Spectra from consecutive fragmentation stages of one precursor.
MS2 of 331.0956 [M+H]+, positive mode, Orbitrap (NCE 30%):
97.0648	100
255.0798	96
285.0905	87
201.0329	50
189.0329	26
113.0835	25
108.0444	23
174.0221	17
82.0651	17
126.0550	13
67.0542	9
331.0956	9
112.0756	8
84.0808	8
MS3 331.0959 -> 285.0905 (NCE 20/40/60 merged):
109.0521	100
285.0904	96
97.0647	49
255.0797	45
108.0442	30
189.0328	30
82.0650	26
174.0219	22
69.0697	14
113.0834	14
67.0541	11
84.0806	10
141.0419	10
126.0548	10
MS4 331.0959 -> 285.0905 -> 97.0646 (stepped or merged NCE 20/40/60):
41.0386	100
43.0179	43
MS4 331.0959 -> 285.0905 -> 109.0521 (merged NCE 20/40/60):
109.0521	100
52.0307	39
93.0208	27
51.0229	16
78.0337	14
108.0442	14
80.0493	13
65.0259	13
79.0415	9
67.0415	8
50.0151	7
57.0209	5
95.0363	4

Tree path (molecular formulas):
C13H19N2O6S+ -(CH2O2)-> C12H17N2O4S+ -(C6H8N2O3S)-> C6H9O+
C13H19N2O6S+ -(CH2O2)-> C12H17N2O4S+ -(C6H10NO3S)-> C6H7NO+
Formula	C13H18N2O6S
Smiles	COc1cncc(S(=O)(=O)NCC2(C(=O)O)CCOCC2)c1
